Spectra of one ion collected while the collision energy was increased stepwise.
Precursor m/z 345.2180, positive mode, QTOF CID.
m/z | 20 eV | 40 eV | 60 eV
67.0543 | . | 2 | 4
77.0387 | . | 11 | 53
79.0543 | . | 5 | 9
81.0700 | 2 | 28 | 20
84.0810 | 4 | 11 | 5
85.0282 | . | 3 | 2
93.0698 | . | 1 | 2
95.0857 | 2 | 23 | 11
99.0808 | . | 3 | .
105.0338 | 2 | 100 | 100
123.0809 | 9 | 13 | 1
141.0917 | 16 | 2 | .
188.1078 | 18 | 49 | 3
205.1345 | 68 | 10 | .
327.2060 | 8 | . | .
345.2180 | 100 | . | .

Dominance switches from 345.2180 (C20H29N2O3+) to 105.0338 (C7H5O+) across the collision energy range.
ADDUCT: [M+H]+
FRAGMENTS: 205.1345 C12H17N2O+; 188.1078 C12H14NO+; 141.0917 C8H13O2+; 123.0809 C8H11O+; 105.0338 C7H5O+; 95.0857 C7H11+; 84.0810 C5H10N+; 81.0700 C6H9+
FORMULA: C20H28N2O3
SMILES: C1CCC(NC(=O)CCC2CCC(C)O2)CN1C(=O)c1ccccc1
